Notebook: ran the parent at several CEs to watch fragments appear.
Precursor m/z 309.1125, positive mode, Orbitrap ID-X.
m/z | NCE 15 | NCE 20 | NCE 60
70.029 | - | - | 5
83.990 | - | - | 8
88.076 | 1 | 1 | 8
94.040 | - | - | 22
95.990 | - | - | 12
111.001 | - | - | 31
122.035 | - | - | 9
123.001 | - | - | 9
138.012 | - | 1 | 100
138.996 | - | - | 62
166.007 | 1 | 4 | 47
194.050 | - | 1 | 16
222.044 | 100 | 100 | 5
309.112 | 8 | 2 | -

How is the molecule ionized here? [M+H]+
Product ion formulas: 222.044 C8H8N5OS+, 194.050 C7H8N5S+, 95.990 C4H2NS+
What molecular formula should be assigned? C12H16N6O2S
Suggested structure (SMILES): n1(CC)nnc2c(SCC(=O)N3CCOCC3)ncnc21
